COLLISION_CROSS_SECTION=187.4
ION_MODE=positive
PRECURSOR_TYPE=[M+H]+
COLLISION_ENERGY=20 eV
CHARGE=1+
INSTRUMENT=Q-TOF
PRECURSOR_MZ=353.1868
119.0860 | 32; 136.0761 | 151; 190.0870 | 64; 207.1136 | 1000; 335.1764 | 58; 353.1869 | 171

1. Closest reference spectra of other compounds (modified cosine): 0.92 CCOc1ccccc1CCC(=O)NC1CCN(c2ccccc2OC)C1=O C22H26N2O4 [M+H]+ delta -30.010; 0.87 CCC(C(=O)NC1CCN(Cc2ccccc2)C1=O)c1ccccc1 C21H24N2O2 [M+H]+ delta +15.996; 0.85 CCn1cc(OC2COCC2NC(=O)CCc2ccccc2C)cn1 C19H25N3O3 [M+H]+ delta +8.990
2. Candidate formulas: C14H30ClN4O2P (+0.1 ppm), C21H24N2O3 (+2.4 ppm), C9H24F4N8S (+4.1 ppm), C16H30FO5P (-5.6 ppm), C18H28N2O3S (-7.2 ppm); 48 CHNOPSFCl formulas within 10 ppm
3. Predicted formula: C21H24N2O3
4. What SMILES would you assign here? COc1ccccc1N1CCC(NC(=O)Cc2cc(C)ccc2C)C1=O
